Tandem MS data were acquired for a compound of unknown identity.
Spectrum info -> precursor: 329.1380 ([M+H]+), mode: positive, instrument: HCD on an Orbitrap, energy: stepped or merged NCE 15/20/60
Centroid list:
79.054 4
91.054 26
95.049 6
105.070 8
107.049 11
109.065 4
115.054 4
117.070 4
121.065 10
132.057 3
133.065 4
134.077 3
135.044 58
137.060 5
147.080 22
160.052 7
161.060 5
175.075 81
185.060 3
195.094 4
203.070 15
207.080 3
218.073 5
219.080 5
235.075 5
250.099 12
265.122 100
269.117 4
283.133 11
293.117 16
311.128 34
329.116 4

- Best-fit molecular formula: C19H20O5
- Structure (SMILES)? COc1ccccc1C(=O)C(CCC(=O)O)c1ccccc1OC
